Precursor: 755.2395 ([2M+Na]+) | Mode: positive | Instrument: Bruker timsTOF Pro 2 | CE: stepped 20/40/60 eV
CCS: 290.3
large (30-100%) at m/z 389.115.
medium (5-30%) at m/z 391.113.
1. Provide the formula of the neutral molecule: C20H19ClN4O
